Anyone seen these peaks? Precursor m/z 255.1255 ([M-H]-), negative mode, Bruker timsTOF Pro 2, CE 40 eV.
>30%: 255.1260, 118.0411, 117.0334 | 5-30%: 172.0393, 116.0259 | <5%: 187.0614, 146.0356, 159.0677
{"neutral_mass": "256.1324", "precursor_ion": "C14H15N4O-", "fragments": "187.0614 C9H7N4O-; 172.0393 C8H4N4O-; 118.0411 C6H4N3-; 116.0259 C6H2N3-", "formula": "C14H16N4O", "rdbe": "9", "groups": "amide, pyridine, pyrrolidine, imidazole", "smiles": "O=C(c1ccc2nc[nH]c2n1)N1CC2CCCC2C1"}
